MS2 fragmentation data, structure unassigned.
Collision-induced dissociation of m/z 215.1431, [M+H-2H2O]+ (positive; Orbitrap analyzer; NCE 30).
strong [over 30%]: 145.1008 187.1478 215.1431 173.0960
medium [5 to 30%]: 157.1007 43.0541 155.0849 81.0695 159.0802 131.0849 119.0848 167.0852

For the [M+H-2H2O]+ case the neutral comes to 215.1431 + 35.0139 = 250.1570 Da.
Entry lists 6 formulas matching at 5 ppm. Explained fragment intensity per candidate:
C15H22O3 +0.2 ppm, 96%
C12H23FO4 -4.3 ppm, 10%
C9H23N4O2P +4.4 ppm, 70%
The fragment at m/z 187.1478 argues against C9H23N4O2P, since only C15H22O3 gives a fit, namely C14H19+.
Preferred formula C15H22O3 -- +0.2 ppm, RDBE 5, strongest fragment support.
Main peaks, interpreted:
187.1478 C14H19+, loss of carbon monoxide (CO)
173.0960 C12H13O+, loss of C3H6
157.1007 C12H13+, loss of C3H6O
155.0849 C12H11+, loss of C3H8O
145.1008 C11H13+, loss of C4H6O
81.0695 C6H9+, loss of C9H10O
43.0541 C3H7+, loss of C12H12O
Natural-product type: Terpenoids > Sesquiterpenoids
Confirmed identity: Procurcumadiol, C15H22O3, CC1=CC(=O)C(=C(C)C)CC2(O)C1CCC2(C)O
